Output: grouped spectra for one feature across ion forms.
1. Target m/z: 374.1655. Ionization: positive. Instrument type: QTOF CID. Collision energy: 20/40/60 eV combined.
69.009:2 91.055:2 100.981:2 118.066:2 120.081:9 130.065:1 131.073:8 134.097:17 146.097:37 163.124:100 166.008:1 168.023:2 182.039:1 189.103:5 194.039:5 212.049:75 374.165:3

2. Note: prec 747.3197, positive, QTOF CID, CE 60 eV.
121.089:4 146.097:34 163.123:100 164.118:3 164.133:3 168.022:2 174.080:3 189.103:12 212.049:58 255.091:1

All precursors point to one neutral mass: 373.1582 from 374.1655 as [M+H]+, 373.1562 from 747.3197 as [2M+H]+.
- Molecular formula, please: C18H23N5O2S
- Main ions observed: from the [M+H]+ precursor, 163.124 C10H15N2+; 146.097 C10H12N+; 134.097 C9H12N+; 131.073 C9H9N+; 120.081 C8H10N+
- Best-matching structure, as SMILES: CN1CCN(C(=O)Nc2nnc(C3CCOCC3)s2)Cc2ccccc21
